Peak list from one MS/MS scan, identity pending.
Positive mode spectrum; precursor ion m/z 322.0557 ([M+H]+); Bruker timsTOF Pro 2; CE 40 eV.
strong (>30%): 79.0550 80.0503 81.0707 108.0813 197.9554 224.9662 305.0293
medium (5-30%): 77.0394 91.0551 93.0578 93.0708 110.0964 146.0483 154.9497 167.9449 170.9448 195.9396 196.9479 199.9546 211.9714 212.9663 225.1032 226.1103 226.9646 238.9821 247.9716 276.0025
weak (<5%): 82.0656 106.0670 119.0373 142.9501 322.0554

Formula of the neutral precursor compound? C14H16BrN3O
Q: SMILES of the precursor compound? NC1CCC2CN(c3noc4ccc(Br)cc34)CC12
